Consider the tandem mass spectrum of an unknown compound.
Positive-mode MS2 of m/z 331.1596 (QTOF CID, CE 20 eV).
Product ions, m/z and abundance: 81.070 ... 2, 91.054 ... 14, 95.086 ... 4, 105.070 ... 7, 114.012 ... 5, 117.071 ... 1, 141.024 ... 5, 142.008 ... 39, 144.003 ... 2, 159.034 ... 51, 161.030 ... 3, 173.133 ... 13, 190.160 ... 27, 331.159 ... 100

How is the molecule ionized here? [M+H]+
Formula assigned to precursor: C17H23N4OS+
Peak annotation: 190.160 C13H20N+; 159.034 C4H7N4OS+; 142.008 C4H4N3OS+
The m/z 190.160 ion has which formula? C13H20N+
Empirical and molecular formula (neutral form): C17H22N4OS
What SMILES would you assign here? O=C(CSc1nnc[nH]1)NC1CCCCC1Cc1ccccc1
